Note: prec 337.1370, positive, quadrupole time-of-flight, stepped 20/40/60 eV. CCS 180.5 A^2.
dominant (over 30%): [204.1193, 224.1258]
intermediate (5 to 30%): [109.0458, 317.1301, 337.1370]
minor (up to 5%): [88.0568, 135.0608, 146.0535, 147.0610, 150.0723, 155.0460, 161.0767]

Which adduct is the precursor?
[M+H]+
Q: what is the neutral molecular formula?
C17H18F2N2O3
SMILES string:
O=C(O)c1coc(CN2CCC(C(F)c3ccccc3F)CC2)n1
